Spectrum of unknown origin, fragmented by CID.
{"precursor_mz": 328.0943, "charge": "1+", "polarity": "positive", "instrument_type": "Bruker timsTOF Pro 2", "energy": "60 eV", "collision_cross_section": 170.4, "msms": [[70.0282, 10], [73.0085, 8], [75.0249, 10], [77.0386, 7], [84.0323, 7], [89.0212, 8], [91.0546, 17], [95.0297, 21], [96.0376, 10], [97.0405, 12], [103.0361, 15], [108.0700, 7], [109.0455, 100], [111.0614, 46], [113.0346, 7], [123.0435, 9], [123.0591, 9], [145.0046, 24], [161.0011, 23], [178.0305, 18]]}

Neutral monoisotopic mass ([M+H]+): 328.0943 - 1.0073 = 327.0870 Da
Elemental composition C11H16F3N3O3S (+1.8 ppm, RDBE 4), picked from 68 formulas within 10 ppm.
Main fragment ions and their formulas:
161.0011 C4H5N2O3S+, loss of C7H12F3N
103.0361 C5H5F2+, loss of C6H12FN3O3S
89.0212 C4H3F2+, loss of C7H14FN3O3S
84.0323 C3H4N2O+, loss of C8H13F3NO2S
77.0386 C6H5+, loss of C5H12F3N3O3S
Substructures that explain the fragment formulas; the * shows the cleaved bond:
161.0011 *S(=O)(=O)c1c(N)noc1C
84.0323 *c1onc(N)c1*
Match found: C11H16F3N3O3S / Cc1onc(N)c1S(=O)(=O)NC1CCC(C(F)(F)F)CC1
